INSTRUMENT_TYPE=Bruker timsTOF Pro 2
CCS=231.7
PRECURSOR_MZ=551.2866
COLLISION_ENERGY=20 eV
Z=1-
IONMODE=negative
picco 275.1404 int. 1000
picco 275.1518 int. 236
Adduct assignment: [2M-H]-. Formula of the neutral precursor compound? C15H20N2O3. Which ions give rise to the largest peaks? 275.1404 C15H19N2O3-.
